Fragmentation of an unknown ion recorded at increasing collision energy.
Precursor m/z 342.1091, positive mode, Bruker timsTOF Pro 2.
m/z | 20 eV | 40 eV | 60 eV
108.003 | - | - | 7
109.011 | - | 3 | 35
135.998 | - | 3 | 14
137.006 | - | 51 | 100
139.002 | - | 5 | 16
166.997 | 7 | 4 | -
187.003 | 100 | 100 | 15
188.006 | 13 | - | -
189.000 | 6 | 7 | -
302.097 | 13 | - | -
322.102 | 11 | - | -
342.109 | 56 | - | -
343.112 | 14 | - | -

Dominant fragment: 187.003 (C8H5F2OS+) at low energy, 137.006 (C7H5OS+) at high energy.
{"adduct": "[M+H]+", "fragments": "322.102 C15H17FN3O2S+, 302.097 C15H16N3O2S+, 187.003 C8H5F2OS+, 139.002 C7H4FS+, 137.006 C7H5OS+, 109.011 C6H5S+", "formula": "C15H17F2N3O2S", "smiles": "CN1C(=O)NC2CN(C(=O)c3ccc(SC(F)F)cc3)CCC21"}
